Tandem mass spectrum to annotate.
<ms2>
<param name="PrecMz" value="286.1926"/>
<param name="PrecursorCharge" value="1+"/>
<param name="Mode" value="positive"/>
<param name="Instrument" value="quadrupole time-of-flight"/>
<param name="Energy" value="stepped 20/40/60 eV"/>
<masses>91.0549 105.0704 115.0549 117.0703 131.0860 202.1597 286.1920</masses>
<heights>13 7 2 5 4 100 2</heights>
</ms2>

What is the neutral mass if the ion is [M+H]+? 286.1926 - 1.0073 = 285.1853 Da.
11 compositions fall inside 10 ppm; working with C17H23N3O (+4.2 ppm; RDBE 8).
Assign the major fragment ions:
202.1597 C14H20N+, loss of C3H4N2O
131.0860 C10H11+, loss of C7H13N3O
117.0703 C9H9+, loss of C8H15N3O
105.0704 C8H9+, loss of C9H15N3O
91.0549 C7H7+, loss of C10H17N3O
With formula C17H23N3O, the structure that explains the spectrum is Cc1noc(CN2CCCC(C)(c3ccccc3)CC2)n1.
Record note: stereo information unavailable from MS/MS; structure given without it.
